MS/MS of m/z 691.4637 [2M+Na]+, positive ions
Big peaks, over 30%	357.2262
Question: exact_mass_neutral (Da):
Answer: 334.2369
Question: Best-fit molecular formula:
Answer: C18H30N4O2
Question: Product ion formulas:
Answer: 357.2262 C18H30N4NaO2+
Question: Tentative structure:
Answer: CCNC(=O)CN1CCCN(C(=O)c2cc(CC(C)C)c[nH]2)CC1
Question: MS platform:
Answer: Bruker timsTOF Pro 2
Question: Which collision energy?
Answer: 40 eV
Question: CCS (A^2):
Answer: 268.5
